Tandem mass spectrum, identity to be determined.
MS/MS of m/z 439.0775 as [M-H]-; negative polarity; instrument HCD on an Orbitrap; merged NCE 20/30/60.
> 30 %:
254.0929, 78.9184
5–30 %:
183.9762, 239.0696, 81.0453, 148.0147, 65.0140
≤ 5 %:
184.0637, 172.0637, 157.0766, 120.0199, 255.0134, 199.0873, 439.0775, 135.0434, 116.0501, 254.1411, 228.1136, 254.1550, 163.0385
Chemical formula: C21H21BrN4O2
functional_groups: amide; benzene ring; pyrazole; aryl bromide
Enter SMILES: Cc1cc(Br)ccc1NC(=O)CN(C)C(=O)c1cc(Cc2ccccc2)[nH]n1
